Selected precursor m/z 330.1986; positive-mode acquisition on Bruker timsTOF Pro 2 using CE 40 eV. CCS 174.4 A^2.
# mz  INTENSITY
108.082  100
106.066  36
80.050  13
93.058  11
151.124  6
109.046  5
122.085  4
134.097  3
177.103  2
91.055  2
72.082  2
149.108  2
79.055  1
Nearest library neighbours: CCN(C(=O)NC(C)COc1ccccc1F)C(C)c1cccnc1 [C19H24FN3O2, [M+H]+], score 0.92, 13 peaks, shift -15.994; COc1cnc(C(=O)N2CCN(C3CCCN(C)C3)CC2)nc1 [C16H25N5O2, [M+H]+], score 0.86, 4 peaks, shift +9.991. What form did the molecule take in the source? [M+H]+. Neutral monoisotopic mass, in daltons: 329.1903. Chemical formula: C19H24FN3O. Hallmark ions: 109.046 = fluorobenzyl. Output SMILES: CCN(C(=O)NC(C)Cc1ccccc1F)C(C)c1cccnc1.
